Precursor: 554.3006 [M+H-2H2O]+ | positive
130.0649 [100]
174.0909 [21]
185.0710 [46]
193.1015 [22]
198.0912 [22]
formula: C34H43N3O6
precursor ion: C34H40N3O4+
diagnostic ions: 130.0649 = indolylmethyl (quinolinium)
class: Indoles
smiles: CC(=O)NC1CC(=O)C23C(=O)NC(Cc4c[nH]c5ccccc45)C2C(C)=C(C)C(O)C3C=CCC(C)C=C(C)C(O)C1O
instrument: Orbitrap ID-X
collision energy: NCE 60
